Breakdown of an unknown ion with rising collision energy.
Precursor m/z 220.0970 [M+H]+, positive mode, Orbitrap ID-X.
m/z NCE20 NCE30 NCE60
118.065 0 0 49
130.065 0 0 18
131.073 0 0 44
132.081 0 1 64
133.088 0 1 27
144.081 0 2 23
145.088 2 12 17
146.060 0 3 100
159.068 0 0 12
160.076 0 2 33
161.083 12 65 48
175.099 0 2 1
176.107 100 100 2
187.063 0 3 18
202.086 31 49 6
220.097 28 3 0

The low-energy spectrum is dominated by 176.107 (C11H14NO+), the high-energy spectrum by 146.060 (C9H8NO+).
{"fragments": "202.086 C12H12NO2+, 187.063 C11H9NO2+, 176.107 C11H14NO+, 161.083 C10H11NO+, 160.076 C10H10NO+, 159.068 C10H9NO+, 146.060 C9H8NO+, 145.088 C10H11N+", "formula": "C12H13NO3", "smiles": "COc1ccc2c(c1)c(C(=O)O)c(C)n2C"}
